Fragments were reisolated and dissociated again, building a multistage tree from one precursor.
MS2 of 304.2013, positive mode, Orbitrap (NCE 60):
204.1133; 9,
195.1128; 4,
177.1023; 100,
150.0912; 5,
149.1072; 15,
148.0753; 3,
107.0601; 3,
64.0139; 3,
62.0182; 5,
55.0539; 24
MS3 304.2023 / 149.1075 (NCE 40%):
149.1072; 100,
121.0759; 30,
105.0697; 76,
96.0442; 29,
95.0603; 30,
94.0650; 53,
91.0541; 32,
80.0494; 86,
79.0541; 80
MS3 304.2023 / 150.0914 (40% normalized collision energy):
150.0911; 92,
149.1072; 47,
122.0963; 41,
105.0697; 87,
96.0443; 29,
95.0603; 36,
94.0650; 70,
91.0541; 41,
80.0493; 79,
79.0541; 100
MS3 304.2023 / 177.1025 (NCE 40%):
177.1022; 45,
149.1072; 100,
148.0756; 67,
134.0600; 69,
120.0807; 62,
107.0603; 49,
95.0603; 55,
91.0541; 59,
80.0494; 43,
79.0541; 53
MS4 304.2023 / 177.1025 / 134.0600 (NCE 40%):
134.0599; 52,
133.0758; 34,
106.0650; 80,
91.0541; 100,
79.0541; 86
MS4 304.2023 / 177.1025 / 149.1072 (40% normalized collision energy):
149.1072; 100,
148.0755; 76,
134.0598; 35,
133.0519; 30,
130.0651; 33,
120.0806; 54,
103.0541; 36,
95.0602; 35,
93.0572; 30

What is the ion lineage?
C17H26N3O2+, minus C8H13NO2 gives C9H13N2+
C17H26N3O2+, minus C7H13NO gives C10H13N2O+, minus C2H5N gives C8H8NO+
C17H26N3O2+, minus C7H13NO gives C10H13N2O+, minus CO gives C9H13N2+
Which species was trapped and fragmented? [M+H-H2O]+
What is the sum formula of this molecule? C17H27N3O3
Annotated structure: C(C(=O)NC(CO)C(C)CC)n1nc2c(cc1=O)CCCCC2
